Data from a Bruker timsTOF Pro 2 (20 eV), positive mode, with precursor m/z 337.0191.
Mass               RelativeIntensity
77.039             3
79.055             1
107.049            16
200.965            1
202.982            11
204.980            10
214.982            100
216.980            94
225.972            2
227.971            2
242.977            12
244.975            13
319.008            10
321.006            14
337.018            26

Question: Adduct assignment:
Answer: [M+H]+
Question: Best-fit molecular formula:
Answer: C14H13BrN2O3
Question: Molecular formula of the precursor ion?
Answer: C14H14BrN2O3+
Question: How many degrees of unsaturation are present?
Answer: 9
Question: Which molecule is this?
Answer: N-(5-bromo-1-methyl-2-oxo-1,2-dihydropyridin-3-yl)-2-phenoxyacetamide
Question: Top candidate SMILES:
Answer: Cn1cc(Br)cc(NC(=O)COc2ccccc2)c1=O
